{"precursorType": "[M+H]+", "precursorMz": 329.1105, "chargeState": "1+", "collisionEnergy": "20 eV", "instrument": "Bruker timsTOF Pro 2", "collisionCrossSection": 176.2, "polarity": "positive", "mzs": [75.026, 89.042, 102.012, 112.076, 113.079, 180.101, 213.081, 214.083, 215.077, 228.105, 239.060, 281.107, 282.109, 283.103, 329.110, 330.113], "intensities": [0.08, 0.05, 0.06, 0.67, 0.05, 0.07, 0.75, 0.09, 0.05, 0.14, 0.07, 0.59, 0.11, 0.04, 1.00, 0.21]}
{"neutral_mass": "328.1028", "neutral_losses": "CH4S (methanethiol) to 281.107", "formula": "C13H20N4O2S2", "smiles": "CSC(C)CC(=O)N1CCC(C(=O)Nc2nncs2)CC1"}
